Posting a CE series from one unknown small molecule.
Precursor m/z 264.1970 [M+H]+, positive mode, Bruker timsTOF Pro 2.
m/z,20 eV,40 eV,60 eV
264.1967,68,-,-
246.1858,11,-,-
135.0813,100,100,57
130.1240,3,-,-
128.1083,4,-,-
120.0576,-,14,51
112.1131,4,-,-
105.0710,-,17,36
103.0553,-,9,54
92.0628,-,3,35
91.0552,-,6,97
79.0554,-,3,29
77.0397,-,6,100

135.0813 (C9H11O+) rules the low-energy spectrum, and 77.0397 (C6H5+) rules the high-energy one.
{"fragments": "246.1858 C16H24NO+; 135.0813 C9H11O+; 120.0576 C8H8O+; 105.0710 C8H9+; 103.0553 C8H7+; 92.0628 C7H8+; 91.0552 C7H7+; 79.0554 C6H7+", "formula": "C16H25NO2", "smiles": "CCC1(O)CCN(Cc2ccc(C)c(OC)c2)CC1"}
